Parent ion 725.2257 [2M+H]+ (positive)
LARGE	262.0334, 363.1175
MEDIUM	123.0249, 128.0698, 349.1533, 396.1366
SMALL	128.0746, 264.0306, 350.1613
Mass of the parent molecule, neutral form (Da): 362.1100. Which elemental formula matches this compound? C18H19FN2O3S. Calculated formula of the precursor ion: C36H39F2N4O6S2+. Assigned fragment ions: 363.1175 C18H20FN2O3S+; 262.0334 C13H9FNO2S+; 128.0698 C6H10NO2+. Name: 3-fluoro-N-[4-methyl-5-(2-methylmorpholine-4-carbonyl)thiophen-2-yl]benzamide. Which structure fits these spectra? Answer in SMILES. Cc1cc(NC(=O)c2cccc(F)c2)sc1C(=O)N1CCOC(C)C1. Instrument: Bruker timsTOF Pro 2. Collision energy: stepped 20/40/60 eV. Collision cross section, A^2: 264.1.
